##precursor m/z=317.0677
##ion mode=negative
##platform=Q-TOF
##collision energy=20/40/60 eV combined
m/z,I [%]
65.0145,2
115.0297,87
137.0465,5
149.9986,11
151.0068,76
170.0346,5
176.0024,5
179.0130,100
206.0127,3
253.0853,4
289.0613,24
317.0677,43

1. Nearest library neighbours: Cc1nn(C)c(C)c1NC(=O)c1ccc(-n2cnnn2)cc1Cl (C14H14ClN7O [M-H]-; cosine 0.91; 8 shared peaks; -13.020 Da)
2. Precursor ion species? [M-H]-
3. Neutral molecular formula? C12H11ClN8O
4. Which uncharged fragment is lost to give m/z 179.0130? C5H6N4O
5. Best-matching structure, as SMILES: Cn1cnnc1CNC(=O)c1ccc(-n2cnnn2)cc1Cl
